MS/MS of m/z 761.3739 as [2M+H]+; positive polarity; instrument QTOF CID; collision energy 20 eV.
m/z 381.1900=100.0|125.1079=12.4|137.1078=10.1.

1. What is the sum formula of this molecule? C19H23F3N4O
2. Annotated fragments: 381.1900 C19H24F3N4O+, 137.1078 C8H13N2+, 125.1079 C7H13N2+
3. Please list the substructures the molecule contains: lactam, secondary amine, benzene ring, pyrazole, trifluoromethyl
4. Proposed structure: CC(C)(C)n1cc(CNC2CCN(c3ccccc3C(F)(F)F)C2=O)cn1
